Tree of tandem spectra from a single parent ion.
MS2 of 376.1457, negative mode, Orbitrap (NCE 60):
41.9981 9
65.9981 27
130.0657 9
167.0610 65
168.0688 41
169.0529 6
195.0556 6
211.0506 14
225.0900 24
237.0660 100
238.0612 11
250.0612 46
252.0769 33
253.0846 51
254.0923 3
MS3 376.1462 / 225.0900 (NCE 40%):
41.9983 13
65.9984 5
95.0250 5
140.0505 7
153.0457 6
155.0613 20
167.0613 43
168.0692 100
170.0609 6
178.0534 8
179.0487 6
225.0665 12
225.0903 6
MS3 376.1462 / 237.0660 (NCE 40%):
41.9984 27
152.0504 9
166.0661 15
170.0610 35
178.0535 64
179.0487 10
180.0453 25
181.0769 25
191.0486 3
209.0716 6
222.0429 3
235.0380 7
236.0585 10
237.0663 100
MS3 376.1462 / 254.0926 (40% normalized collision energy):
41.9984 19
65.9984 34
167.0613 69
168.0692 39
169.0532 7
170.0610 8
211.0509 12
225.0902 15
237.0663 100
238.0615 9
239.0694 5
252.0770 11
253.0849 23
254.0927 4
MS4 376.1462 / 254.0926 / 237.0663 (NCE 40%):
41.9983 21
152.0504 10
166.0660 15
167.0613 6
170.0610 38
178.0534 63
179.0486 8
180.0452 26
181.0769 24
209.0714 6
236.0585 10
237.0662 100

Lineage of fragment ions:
C22H19FN3O2-, minus C9H8FO gives C13H11N3O-
C22H19FN3O2-, minus C8H10FN gives C14H9N2O2-
C22H19FN3O2-, minus C8H7F gives C14H12N3O2-, minus H3N gives C14H9N2O2-
Question: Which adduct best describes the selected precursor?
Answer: [M-H]-
Question: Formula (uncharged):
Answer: C22H20FN3O2
Question: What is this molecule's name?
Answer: IM-12
Question: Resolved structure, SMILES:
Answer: CN1C(=O)C(NCCc2ccc(F)cc2)=C(c2c(C)[nH]c3ccccc23)C1=O
